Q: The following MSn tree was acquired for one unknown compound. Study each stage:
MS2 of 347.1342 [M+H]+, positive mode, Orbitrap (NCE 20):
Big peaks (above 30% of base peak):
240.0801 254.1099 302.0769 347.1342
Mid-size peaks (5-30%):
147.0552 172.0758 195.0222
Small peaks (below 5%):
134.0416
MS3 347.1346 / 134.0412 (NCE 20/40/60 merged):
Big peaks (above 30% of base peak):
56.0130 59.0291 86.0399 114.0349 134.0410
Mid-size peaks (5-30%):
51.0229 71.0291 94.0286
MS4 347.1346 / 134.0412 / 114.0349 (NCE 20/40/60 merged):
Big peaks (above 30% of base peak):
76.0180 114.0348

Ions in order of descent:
C14H21F2N4O2S+, minus C9H15N3OS gives C5H6F2NO+, minus FH gives C5H5FNO+
1. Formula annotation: C14H20F2N4O2S
2. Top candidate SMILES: CN=S(=O)(c1ccc(NC(=O)N2CCC(F)(F)C2)cc1)N(C)C
3. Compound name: 3,3-difluoro-N-[4-(trimethyl-S-aminosulfonimidoyl)phenyl]pyrrolidine-1-carboxamide
